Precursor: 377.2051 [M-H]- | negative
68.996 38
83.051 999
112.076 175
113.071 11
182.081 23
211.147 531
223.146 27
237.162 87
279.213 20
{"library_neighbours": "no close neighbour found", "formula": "C18H29F3N2O3", "fragments": "112.076 C6H10NO-; 83.051 C5H7O-; 68.996 CF3-", "smiles": "O=C(NC1CCOC2(CCCCC2)C1)N1CCCC(C(O)C(F)(F)F)C1", "instrument": "Bruker timsTOF Pro 2", "collision_energy": "40 eV", "ccs": "186.8"}
